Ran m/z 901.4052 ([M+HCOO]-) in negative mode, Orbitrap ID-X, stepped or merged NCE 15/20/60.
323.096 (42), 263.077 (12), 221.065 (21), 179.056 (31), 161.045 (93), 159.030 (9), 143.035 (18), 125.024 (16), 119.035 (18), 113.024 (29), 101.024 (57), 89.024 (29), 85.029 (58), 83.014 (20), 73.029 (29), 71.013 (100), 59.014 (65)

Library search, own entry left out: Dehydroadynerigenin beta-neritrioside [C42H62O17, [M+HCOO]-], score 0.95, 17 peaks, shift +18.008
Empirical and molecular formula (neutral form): C42H64O18
Which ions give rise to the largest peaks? 323.096 C12H19O10-, 179.056 C6H11O6-, 161.045 C6H9O5-, 101.024 C4H5O3-, 89.024 C3H5O3-, 85.029 C4H5O2-, 71.013 C3H3O2-, 59.014 C2H3O2-
Diagnostic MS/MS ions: 113.024 = hexuronic-acid or hexose ring fragment, 59.014 = acetate or sugar cross-ring ion
Molecule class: Carbohydrates and carbohydrate conjugates
NP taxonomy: Terpenoids / Steroids
Best-matching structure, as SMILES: C=C1C(C2=CC(=O)OC2)CCC2(O)C1CC1C2CCC2CC(OC3OC(C)C(OC4OC(COC5OC(CO)C(O)C(O)C5O)C(O)C(O)C4O)C(OC)C3O)CCC21C
Typical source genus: Thevetia
